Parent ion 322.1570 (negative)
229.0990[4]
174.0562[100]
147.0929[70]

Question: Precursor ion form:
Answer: [M-H]-
Question: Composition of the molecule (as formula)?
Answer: C19H21N3O2
Question: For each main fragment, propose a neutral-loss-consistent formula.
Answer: 229.0990 C13H13N2O2-, 174.0562 C10H8NO2-, 147.0929 C9H11N2-
Question: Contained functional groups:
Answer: amide; benzene ring
Question: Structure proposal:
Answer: CC(=NNC(=O)CCC(=O)Nc1ccccc1)c1ccc(C)cc1
Question: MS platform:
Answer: Orbitrap ID-X
Question: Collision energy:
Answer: NCE 20%
